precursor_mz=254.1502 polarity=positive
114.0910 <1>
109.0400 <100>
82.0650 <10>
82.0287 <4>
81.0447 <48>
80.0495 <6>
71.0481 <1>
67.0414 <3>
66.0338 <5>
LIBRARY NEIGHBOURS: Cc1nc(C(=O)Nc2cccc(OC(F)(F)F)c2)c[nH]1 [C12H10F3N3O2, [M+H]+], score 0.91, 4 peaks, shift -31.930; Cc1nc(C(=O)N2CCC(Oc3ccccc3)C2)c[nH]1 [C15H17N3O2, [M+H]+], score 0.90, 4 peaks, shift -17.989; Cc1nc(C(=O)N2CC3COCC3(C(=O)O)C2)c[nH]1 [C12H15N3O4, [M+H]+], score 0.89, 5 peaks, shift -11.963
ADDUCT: [M+H]+
CANDIDATE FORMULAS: C12H19N3O3 (+1.1 ppm), C10H21F2N3S (+2.0 ppm), C12H22ClF2N (+8.1 ppm), C10H16FN7 (-8.7 ppm); 9 CHNOPSFCl formulas within 10 ppm
FORMULA: C12H19N3O3
NAME: 4-[(2S,4R)-4-methoxy-2-(methoxymethyl)pyrrolidine-1-carbonyl]-2-methyl-1H-imidazole
SMILES: COCC1CC(OC)CN1C(=O)c1c[nH]c(C)n1
INSTRUMENT: Bruker timsTOF Pro 2
COLLISION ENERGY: 60 eV
CCS: 155.7
